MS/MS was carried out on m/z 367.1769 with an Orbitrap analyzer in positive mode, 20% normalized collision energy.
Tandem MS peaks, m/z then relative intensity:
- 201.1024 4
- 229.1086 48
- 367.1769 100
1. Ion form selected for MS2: [M+H]+
2. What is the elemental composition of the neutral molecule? C20H22N4O3
3. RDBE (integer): 12
4. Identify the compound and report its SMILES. COc1ccc(Cc2n[nH]c(Nc3cc(C)cc(C)c3)nc2=O)cc1OC
